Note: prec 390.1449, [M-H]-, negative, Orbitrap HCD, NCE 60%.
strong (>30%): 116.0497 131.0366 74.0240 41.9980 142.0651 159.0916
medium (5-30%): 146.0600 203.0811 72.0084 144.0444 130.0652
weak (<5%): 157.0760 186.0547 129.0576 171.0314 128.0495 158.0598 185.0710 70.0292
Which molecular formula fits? C22H21N3O4. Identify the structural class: Organic acids and derivatives > Carboxylic acids and derivatives. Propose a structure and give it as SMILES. COc1ccc2c(ccn2CC(=O)NC(Cc2c[nH]c3ccccc23)C(=O)O)c1.
